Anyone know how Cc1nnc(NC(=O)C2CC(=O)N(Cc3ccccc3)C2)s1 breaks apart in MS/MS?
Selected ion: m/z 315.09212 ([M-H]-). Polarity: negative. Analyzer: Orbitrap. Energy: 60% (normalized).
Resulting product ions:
> 41.01403[9]
> 41.99802[12] (CNO-)
> 57.97519[4]
> 96.00864[4] (C4H2NO2-)
> 114.01276[5] (C3H4N3S-)
> 122.01182[7]
> 188.07140[16] (C11H10NO2-)
> 242.09360[100]
